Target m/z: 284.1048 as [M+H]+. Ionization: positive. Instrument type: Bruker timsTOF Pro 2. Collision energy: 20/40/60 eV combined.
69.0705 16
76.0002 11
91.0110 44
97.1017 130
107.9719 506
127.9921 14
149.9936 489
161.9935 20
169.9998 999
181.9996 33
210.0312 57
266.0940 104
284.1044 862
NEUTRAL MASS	283.0966
FORMULA	C10H16F3N3OS
PRECURSOR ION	C10H17F3N3OS+
FRAGMENTS	266.0940 C10H15F3N3S+, 210.0312 C6H7F3N3S+, 181.9996 C4H3F3N3S+, 169.9998 C3H3F3N3S+, 149.9936 C3H2F2N3S+, 97.1017 C7H13+
SMILES	c1(NC(CO)CC(C)(C)C)nc(C(F)(F)F)ns1
